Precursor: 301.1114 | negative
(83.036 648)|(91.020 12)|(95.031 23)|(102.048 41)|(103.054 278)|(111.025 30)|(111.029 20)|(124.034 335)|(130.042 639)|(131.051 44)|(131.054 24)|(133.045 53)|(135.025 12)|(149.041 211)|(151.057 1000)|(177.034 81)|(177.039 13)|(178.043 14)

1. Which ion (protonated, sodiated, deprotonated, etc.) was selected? [M-H]-
2. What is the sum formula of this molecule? C15H15FN4O2
3. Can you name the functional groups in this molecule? amide, benzene ring, aryl fluoride
4. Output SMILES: c12c(F)cccc1C(C(=O)Nc1nncn1C1CC1)CCO2
5. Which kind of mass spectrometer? Bruker timsTOF Pro 2
6. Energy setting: 60 eV
7. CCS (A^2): 167.7
